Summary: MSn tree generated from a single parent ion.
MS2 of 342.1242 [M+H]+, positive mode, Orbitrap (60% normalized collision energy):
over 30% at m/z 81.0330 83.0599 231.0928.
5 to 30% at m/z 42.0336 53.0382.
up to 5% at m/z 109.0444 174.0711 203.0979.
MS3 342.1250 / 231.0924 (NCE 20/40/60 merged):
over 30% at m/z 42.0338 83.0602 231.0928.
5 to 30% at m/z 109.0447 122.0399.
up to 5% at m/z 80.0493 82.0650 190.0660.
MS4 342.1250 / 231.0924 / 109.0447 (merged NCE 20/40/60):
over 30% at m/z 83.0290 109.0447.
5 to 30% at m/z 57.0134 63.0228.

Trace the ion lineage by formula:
C18H17FN3O3+, minus C5H5NO2 gives C13H12FN2O+, minus C6H6N2O gives C7H6F+
FORMULA: C18H16FN3O3
SMILES: N1C(=O)N(C)C2=C(C(=O)N(Cc3ccco3)C2)C1c1ccc(F)cc1
